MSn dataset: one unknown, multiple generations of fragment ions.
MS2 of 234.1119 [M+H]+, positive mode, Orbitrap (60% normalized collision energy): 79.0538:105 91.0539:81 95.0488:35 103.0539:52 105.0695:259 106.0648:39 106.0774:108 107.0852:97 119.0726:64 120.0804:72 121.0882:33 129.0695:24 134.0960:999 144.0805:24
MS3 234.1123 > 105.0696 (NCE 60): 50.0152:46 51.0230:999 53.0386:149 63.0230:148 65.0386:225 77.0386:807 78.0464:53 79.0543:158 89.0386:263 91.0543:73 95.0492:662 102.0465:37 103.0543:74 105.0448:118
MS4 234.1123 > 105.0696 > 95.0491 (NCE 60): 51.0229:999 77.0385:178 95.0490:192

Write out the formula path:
C13H16NO3+ -(C5H7NO3)-> C8H9+
Q: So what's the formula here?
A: C13H15NO3
Q: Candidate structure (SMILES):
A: Cc1ccc(N2CC(C(=O)O)CC2=O)cc1C
